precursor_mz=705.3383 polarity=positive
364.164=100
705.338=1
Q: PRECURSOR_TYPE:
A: [2M+Na]+
Q: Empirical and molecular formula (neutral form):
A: C19H23N3O3
Q: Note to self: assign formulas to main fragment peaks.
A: 364.164 C19H23N3NaO3+
Q: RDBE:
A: 10
Q: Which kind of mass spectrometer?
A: Bruker timsTOF Pro 2
Q: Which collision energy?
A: 20/40/60 eV combined
Q: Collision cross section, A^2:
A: 274.4
